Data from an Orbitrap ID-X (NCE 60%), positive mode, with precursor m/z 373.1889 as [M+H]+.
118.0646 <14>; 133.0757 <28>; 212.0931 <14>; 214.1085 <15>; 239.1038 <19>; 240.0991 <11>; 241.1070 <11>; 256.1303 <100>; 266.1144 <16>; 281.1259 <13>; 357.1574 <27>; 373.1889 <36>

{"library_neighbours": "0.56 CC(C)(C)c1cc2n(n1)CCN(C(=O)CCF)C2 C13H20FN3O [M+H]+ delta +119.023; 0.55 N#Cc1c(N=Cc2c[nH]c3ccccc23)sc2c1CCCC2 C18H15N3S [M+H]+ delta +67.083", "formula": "C20H20N8", "smiles": "c1cc(C)ccc1Nc1nc2c(N)nnc(N)c2nc1Nc1ccc(C)cc1", "name": "GNF-Pf-285"}
